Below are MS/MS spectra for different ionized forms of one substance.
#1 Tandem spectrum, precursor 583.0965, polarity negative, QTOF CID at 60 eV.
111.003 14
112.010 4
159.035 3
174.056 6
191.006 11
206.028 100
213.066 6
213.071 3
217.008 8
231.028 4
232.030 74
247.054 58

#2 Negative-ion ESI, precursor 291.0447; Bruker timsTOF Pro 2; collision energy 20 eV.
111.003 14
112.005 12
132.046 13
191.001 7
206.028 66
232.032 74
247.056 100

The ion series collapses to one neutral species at 292.0519 from 583.0965 as [2M-H]-, 292.0520 from 291.0447 as [M-H]-.
{"formula": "C13H12N2O4S", "fragments": "from the [M-H]- precursor, 247.056 C12H11N2O2S-, 232.032 C11H8N2O2S-, 132.046 C8H6NO-, 111.003 C4H3N2S-", "smiles": "COc1cccc(C(=O)NCc2nc(C(=O)O)cs2)c1", "name": "2-{[(3-methoxyphenyl)formamido]methyl}-1,3-thiazole-4-carboxylic acid"}
